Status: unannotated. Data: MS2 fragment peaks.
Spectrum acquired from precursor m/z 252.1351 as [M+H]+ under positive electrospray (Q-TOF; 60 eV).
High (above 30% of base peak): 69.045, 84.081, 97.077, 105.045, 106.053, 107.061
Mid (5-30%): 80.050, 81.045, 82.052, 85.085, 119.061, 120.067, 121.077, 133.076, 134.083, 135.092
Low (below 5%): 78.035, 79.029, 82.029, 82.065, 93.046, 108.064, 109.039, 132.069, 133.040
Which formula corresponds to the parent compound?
C12H17N3O3
Propose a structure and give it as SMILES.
CCN1C(=O)CC(C(=O)O)C1c1nccn1CC
Exam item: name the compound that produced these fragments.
rac-(2R,3R)-1-ethyl-2-(1-ethyl-1H-imidazol-2-yl)-5-oxopyrrolidine-3-carboxylic acid
